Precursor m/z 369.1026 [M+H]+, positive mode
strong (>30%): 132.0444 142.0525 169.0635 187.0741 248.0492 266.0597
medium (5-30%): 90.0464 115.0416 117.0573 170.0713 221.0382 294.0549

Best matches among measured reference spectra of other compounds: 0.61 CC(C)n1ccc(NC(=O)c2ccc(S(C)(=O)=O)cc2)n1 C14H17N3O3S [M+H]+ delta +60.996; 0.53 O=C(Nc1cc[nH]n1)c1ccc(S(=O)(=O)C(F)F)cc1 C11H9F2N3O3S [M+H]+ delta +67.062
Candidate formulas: C16H23Cl2FO4 (-1.1 ppm), C10H20F3N2O7P (-1.9 ppm), C18H16N4O3S (+2.7 ppm); 74 CHNOPSFCl formulas within 5 ppm
Deduce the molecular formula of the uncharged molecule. C18H16N4O3S
What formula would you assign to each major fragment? 248.0492 C11H10N3O2S+, 170.0713 C10H8N3+
Predicted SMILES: CS(=O)(=O)c1ccc(-c2cnc(N)c(C(=O)Nc3ccccc3)n2)cc1
Instrument: Orbitrap ID-X, MSn scans merged into one pseudo-MS2
Energy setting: NCE 20/30/40/60 merged
